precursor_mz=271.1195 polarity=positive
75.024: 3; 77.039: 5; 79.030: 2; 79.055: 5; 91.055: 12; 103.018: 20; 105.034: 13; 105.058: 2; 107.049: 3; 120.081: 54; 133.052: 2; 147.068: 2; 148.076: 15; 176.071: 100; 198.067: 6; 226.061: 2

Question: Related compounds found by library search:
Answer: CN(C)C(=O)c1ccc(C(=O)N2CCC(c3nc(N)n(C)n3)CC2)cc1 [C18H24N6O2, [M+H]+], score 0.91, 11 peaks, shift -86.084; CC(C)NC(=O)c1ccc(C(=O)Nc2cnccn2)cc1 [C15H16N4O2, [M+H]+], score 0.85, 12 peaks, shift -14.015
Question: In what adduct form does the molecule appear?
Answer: [M+H]+
Question: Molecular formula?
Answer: C14H14N4O2
Question: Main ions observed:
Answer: 198.067 C11H8N3O+; 176.071 C10H10NO2+; 148.076 C9H10NO+; 120.081 C8H10N+; 105.034 C7H5O+; 103.018 C7H3O+; 91.055 C7H7+; 79.055 C6H7+
Question: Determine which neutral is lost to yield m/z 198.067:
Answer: C3H7NO
Question: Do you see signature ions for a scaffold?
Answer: 105.034 = benzoyl, 77.039 = phenyl
Question: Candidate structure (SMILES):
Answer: CN(C)C(=O)c1ccc(C(=O)Nc2cnccn2)cc1
Question: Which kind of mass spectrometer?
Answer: Bruker timsTOF Pro 2
Question: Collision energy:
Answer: 40 eV
Question: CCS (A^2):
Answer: 169.2
